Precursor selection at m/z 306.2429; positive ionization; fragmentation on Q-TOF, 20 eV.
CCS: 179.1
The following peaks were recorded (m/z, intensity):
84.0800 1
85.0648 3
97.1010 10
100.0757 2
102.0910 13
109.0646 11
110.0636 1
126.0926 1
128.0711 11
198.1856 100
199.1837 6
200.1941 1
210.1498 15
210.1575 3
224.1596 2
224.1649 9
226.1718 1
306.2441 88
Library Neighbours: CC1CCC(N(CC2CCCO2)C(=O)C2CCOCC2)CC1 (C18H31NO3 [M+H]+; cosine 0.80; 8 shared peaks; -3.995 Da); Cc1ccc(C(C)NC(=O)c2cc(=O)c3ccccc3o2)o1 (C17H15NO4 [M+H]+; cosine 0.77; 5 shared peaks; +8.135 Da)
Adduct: [M+H-H2O]+
Candidate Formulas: C19H33NO3 (+0.4 ppm), C17H35F2NS (+1.1 ppm), C16H34FNO4 (-3.1 ppm), C14H34ClN5O (+3.1 ppm), C13H34N5O2P (+3.6 ppm); 10 CHNOPSFCl formulas within 10 ppm
Formula: C19H33NO3
Precursor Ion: C19H32NO2+
Smiles: CC1CCC(N(CC2CCCO2)C(=O)CC2(O)CCCC2)CC1
